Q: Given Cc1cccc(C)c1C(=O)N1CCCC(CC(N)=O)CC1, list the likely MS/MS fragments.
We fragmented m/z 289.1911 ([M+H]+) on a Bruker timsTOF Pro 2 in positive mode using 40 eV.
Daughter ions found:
m/z (Th);height %;ion
77.039;6;C6H5+
79.055;8;C6H7+
103.055;6;C8H7+
105.070;92;C8H9+
133.065;100;C9H9O+
